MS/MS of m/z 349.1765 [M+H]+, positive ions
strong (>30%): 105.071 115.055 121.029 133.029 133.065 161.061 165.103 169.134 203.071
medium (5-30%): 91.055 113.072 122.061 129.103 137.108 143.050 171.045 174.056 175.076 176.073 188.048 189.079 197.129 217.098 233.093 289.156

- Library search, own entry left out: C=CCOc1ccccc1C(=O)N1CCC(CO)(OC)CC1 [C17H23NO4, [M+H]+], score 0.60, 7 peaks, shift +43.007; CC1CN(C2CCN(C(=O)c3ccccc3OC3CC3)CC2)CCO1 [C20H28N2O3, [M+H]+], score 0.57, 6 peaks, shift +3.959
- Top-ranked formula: C18H24N2O5
- Name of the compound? 2,2-dimethoxy-1-{4-[2-(prop-2-en-1-yloxy)benzoyl]piperazin-1-yl}ethan-1-one
- Structure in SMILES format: O=C(C(OC)OC)N1CCN(C(=O)c2ccccc2OCC=C)CC1
- Which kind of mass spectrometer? Bruker timsTOF Pro 2
- Which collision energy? 40 eV
- CCS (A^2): 183.3
